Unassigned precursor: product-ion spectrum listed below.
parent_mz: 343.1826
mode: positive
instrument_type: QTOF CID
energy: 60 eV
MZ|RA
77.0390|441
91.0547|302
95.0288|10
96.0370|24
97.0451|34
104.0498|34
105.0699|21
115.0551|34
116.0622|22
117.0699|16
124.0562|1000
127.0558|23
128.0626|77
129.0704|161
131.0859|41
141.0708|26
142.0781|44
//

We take [M+H]+, so the intact neutral weighs 343.1826 - 1.0073 = 342.1753 Da.
45 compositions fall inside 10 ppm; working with C20H23FN2O2 (+2.8 ppm; RDBE 10).
Fragment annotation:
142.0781 C11H10+, loss of C9H14FN2O2
131.0859 C10H11+, loss of C10H13FN2O2
129.0704 C10H9+, loss of C10H15FN2O2
128.0626 C10H8+, loss of C10H16FN2O2
124.0562 C7H7FN+, loss of C13H17NO2
91.0547 C7H7+, loss of C13H17FN2O2
77.0390 C6H5+, loss of C14H19FN2O2; phenyl
Parts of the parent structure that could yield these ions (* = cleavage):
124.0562 *CNc1ccccc1F
77.0390 *c1ccccc1
This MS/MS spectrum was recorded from O=C(CNc1ccccc1F)NCC1(c2ccccc2)CCOCC1, which has the formula C20H23FN2O2.
